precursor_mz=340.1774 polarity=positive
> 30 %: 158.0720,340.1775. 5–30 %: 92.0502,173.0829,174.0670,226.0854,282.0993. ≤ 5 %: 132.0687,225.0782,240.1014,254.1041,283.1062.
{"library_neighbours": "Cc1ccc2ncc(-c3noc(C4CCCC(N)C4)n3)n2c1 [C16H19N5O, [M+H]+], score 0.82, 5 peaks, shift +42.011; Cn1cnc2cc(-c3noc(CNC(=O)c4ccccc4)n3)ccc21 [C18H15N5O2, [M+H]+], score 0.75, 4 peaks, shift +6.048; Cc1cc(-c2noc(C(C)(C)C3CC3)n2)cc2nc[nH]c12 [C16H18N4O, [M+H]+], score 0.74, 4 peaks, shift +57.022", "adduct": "[M+H]+", "candidate_formulas": "C13H24F3N5S (-1.0 ppm), C15H22FN5O3 (-1.6 ppm), C18H21N5O2 (+1.8 ppm), C15H25ClF3N3 (+3.6 ppm), C10H25N7O4S (+3.7 ppm); 33 CHNOPSFCl formulas within 10 ppm", "formula": "C18H21N5O2", "fragments": "282.0993 C14H12N5O2+; 174.0670 C9H8N3O+; 173.0829 C9H9N4+; 132.0687 C8H8N2+; 92.0502 C6H6N+", "smiles": "Cc1ccc2ncc(-c3noc(C4(CC(C)C)CCNC4=O)n3)n2c1", "instrument": "Bruker timsTOF Pro 2", "collision_energy": "stepped 20/40/60 eV", "ccs": "186.1"}
